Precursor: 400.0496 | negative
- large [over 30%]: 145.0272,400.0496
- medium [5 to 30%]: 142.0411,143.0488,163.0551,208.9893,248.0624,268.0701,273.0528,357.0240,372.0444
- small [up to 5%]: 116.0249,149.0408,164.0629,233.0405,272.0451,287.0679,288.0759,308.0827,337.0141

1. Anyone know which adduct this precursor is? [M-H]-
2. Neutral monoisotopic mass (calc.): 401.0570
3. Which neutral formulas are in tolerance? C15H11F4N5O2S (-0.2 ppm), C14H18F3NO5S2 (-2.4 ppm), C13H18Cl2F5NO3 (-3.8 ppm), C15H14F2N3O6P (-4.9 ppm), C22H12ClF4N (-6.4 ppm); 212 CHNOPSFCl formulas within 10 ppm
4. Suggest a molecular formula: C15H11F4N5O2S
5. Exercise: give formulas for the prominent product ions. 208.9893 C7H4F3O2S-, 145.0272 C7H4F3-, 142.0411 C8H4N3-
6. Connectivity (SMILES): Cc1nnnn1-c1ccc(F)c(NS(=O)(=O)c2ccccc2C(F)(F)F)c1
7. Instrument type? Bruker timsTOF Pro 2
8. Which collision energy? stepped 20/40/60 eV
9. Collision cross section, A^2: 176.8
